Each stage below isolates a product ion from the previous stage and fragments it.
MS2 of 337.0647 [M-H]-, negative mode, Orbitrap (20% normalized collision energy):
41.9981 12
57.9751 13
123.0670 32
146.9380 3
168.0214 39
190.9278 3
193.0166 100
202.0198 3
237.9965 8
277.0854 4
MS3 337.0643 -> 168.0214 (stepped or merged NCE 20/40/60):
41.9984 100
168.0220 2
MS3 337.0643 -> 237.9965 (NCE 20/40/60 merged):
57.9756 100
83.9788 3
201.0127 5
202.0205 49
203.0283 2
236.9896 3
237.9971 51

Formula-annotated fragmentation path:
C13H14ClN6OS- -(C5H7N5S)-> C8H7ClNO-
FORMULA: C13H15ClN6OS
NAME: 2-chloro-4-methyl-N-[(2-propyl-2H-tetrazol-5-yl)carbamothioyl]benzamide
SMILES: CCCn1nnc(NC(=S)NC(=O)c2ccc(C)cc2Cl)n1
